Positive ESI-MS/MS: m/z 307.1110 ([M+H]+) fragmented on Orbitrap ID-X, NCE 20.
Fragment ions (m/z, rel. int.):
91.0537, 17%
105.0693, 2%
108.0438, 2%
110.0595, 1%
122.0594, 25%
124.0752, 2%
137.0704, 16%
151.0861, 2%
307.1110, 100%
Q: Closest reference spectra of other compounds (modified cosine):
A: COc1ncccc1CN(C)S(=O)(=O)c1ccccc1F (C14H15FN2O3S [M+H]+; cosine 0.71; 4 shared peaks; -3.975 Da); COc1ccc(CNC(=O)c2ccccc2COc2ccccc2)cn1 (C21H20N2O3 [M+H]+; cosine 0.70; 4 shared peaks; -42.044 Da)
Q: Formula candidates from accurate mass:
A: C15H18N2O3S (-0.3 ppm), C13H20FO5P (+1.6 ppm), C10H13F3N6O2 (-4.9 ppm); 28 CHNOPSFCl formulas within 5 ppm
Q: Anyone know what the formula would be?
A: C15H18N2O3S
Q: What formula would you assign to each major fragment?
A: 137.0704 C7H9N2O+; 122.0594 C7H8NO+; 91.0537 C7H7+
Q: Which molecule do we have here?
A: N-[(2-METHOXYPYRIDIN-3-YL)METHYL]-N-METHYL-1-PHENYLMETHANESULFONAMIDE
Q: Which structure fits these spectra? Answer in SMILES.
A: COc1ncccc1CN(C)S(=O)(=O)Cc1ccccc1
